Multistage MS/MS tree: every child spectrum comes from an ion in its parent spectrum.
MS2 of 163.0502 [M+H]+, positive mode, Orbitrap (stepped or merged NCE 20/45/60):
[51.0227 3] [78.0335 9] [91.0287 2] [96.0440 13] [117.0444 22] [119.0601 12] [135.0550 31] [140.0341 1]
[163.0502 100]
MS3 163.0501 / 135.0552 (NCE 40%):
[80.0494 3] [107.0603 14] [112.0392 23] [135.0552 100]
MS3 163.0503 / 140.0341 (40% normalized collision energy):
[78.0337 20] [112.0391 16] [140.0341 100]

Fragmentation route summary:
C8H7N2O2+, minus CO gives C7H7N2O+
Which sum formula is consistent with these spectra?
C8H6N2O2
Best-matching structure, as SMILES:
O=C(O)c1ccc2nccn2c1
